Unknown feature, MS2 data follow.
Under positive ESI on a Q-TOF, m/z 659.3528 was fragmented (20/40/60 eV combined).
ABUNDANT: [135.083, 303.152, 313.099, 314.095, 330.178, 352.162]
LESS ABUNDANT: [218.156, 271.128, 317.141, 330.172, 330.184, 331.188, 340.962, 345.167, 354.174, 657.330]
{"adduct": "[2M+H]+", "formula": "C18H23N3O3", "rdbe": "9", "smiles": "CCOc1ccc(CN(C(=O)c2ccnc(OC)n2)C(C)C)cc1"}
